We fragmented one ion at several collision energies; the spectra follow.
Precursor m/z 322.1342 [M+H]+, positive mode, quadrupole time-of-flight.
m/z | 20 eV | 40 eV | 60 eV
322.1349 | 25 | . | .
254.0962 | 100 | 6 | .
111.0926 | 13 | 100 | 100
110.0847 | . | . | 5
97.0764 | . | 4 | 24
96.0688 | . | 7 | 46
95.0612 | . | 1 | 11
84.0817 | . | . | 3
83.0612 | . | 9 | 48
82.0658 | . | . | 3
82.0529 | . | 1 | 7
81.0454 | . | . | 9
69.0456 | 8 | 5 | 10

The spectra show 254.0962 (C11H16N3O2S+) as the strongest signal at low energy, with 111.0926 (C6H11N2+) taking its place at high energy.
1. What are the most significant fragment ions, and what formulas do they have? 254.0962 C11H16N3O2S+; 111.0926 C6H11N2+; 97.0764 C5H9N2+; 96.0688 C5H8N2+; 95.0612 C5H7N2+; 83.0612 C4H7N2+
2. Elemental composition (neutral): C14H19N5O2S
3. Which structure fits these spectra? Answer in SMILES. CCN1CCN(S(=O)(=O)c2cccnc2)CC1c1ncc[nH]1
